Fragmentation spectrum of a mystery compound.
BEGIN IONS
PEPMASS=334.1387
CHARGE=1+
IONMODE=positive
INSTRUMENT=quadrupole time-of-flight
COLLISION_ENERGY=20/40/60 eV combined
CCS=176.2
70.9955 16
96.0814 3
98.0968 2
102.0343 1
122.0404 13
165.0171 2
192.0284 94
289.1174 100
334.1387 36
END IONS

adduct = [M+H]+
formula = C17H20FN3OS
smiles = C(N)(=O)C1(C)CCCCN1Cc1csc(-c2ccccc2F)n1
name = 1-{[2-(2-fluorophenyl)-1,3-thiazol-4-yl]methyl}-2-methylpiperidine-2-carboxamide
